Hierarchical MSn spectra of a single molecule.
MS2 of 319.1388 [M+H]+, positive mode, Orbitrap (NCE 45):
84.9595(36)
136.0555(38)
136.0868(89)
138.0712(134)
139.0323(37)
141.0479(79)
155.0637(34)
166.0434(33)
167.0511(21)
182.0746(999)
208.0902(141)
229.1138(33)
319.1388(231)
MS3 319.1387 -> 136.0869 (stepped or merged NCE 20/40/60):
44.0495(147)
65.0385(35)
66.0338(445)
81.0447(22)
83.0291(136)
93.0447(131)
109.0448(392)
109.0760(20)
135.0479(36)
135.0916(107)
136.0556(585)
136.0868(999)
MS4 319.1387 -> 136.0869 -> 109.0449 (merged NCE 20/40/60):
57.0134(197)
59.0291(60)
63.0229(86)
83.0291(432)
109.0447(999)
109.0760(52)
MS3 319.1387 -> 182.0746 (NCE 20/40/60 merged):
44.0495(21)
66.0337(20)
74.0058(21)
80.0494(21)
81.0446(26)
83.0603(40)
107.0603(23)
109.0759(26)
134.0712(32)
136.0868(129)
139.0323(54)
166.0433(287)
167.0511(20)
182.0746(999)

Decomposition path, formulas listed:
C16H20FN4S+ -(C9H10FNS)-> C7H10N3+
C16H20FN4S+ -(C8H8FN)-> C8H12N3S+
FORMULA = C16H19FN4S
SMILES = CSc1ncc(C)c(N2CCN(c3ccc(F)cc3)CC2)n1
